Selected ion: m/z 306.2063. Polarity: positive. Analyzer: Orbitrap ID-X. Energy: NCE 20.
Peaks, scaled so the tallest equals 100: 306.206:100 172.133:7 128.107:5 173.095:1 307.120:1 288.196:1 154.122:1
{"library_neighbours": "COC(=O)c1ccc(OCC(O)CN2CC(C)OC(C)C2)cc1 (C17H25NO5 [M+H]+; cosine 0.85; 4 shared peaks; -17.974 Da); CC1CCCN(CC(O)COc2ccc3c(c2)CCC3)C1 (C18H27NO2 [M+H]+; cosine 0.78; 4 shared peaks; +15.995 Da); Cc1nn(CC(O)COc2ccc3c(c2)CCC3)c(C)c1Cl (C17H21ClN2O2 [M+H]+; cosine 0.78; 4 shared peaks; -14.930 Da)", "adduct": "[M+H]+", "candidate_formulas": "C18H27NO3 (-0.2 ppm), C11H27N7OS (-2.5 ppm), C13H28ClN5O (+2.6 ppm); 7 CHNOPSFCl formulas within 5 ppm", "formula": "C18H27NO3", "fragments": "172.133 C9H18NO2+, 128.107 C7H14NO+", "smiles": "C=CCc1ccccc1OCC(O)CN1CC(C)OC(C)C1"}
